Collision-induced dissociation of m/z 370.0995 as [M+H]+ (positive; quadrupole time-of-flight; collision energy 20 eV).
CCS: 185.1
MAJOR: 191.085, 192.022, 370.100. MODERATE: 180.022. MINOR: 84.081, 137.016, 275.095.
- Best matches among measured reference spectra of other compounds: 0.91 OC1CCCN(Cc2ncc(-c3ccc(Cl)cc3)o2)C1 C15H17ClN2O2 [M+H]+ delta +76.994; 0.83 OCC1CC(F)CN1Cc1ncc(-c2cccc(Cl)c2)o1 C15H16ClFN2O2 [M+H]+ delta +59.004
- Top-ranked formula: C16H20ClN3O3S
- Fragment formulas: 275.095 C15H16ClN2O+, 192.022 C10H7ClNO+, 180.022 C9H7ClNO+
- What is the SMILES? CS(=O)(=O)NC1CCCN(Cc2ncc(-c3ccccc3Cl)o2)C1
- Name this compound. N-(1-{[5-(2-chlorophenyl)-1,3-oxazol-2-yl]methyl}piperidin-3-yl)methanesulfonamide
